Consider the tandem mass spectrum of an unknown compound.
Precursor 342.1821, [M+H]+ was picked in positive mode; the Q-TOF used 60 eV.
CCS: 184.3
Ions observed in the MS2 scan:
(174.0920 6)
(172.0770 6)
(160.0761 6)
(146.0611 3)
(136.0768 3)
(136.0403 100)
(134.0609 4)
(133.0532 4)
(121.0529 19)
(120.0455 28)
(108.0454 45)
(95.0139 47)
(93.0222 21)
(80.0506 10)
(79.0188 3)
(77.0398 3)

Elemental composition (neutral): C19H23N3O3. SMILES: COc1ccc(C(=O)NCC2CCN(c3ccccc3OC)C2)cn1.
